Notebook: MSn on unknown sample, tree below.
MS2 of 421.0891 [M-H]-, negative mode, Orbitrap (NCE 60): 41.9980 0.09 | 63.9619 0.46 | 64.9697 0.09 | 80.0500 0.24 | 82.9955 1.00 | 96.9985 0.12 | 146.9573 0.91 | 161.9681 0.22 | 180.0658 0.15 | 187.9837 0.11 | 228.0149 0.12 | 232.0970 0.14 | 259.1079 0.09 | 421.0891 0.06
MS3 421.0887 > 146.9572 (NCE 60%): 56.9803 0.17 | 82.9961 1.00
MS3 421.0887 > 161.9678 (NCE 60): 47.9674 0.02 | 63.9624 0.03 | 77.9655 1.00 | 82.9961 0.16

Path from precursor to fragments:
C19H21N2O5S2- -(C15H18N2O3)-> C4H3O2S2-
C19H21N2O5S2- -(C15H17NO3)-> C4H4NO2S2-
1. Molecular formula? C19H22N2O5S2
2. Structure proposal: c1(C(=O)N2CC3CC2CC3NS(=O)(=O)c2cccs2)cc(OC)cc(OC)c1
